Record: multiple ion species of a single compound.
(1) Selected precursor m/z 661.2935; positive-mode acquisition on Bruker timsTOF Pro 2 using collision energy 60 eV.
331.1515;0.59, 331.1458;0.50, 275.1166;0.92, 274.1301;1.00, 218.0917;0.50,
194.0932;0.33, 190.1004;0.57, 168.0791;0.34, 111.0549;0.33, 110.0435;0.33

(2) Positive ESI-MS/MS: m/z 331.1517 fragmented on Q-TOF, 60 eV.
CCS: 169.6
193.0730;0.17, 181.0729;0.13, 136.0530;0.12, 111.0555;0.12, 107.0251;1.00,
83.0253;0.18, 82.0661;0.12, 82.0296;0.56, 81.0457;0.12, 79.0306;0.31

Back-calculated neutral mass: 330.1431 from 661.2935 as [2M+H]+, 330.1444 from 331.1517 as [M+H]+.
FORMULA	C15H18N6O3
FRAGMENTS	from the [M+H]+ precursor, 193.0730 C8H9N4O2+, 107.0251 C5H3N2O+, 83.0253 C3H3N2O+, 82.0296 C4H4NO+, 79.0306 C4H3N2+
SMILES	Cc1noc(C2CCCN(c3c(C#N)c(=O)n(C)c(=O)n3C)C2)n1
